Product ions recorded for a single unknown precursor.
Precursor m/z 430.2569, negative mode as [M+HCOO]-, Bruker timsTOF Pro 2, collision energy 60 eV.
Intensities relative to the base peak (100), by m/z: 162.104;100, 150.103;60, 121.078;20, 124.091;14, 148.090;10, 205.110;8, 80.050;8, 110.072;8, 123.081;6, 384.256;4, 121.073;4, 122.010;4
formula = C20H31N7O
smiles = CCn1nccc1C1CCN(C(=O)NC2CCc3nnc(C(C)C)n3C2)CC1
